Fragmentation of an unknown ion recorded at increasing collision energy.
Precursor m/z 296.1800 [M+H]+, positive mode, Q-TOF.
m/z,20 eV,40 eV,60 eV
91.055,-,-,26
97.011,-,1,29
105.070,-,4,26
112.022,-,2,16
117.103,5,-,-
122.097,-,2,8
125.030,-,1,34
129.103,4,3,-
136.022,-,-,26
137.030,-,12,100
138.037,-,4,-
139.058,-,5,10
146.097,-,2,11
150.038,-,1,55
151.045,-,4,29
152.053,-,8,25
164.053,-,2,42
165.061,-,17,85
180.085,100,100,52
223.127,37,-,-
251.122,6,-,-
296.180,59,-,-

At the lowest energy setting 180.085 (C10H14NS+) is the base peak; at the highest, 137.030 (C7H7NS+) is.
Peak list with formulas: 223.127 C12H19N2S+; 180.085 C10H14NS+; 165.061 C9H11NS+; 164.053 C9H10NS+; 152.053 C8H10NS+; 151.045 C8H9NS+; 150.038 C8H8NS+; 137.030 C7H7NS+. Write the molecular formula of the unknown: C15H25N3OS. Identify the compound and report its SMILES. CN(CC(=O)N(C)C)Cc1nc2c(s1)CC(C)(C)CC2.
